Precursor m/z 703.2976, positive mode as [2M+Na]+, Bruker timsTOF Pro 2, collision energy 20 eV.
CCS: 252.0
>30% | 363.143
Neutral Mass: 340.1535
Formula: C18H20N4O3
Fragments: 363.143 C18H20N4NaO3+
